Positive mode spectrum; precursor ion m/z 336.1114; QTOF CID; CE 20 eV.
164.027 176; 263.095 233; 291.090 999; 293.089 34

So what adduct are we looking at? [M+H]+
What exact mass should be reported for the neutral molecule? 335.1037
Candidate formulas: C9H17F4N5O2S (+0.6 ppm), C16H18ClN3O3 (+1.4 ppm), C14H17N5O3S (-3.2 ppm), C17H21NO2S2 (+8.2 ppm), C9H23ClN3O6P (+8.4 ppm); 72 CHNOPSFCl formulas within 10 ppm
What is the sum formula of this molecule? C16H18ClN3O3
Can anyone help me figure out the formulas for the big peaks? 291.090 C15H16ClN2O2+, 263.095 C14H16ClN2O+, 164.027 C9H7ClN+
Contained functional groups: amide, methoxy, benzene ring, indole, pyrrolidine, aryl chloride
What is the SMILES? COC1CC(C(N)=O)N(C(=O)Cn2ccc3ccc(Cl)cc32)C1
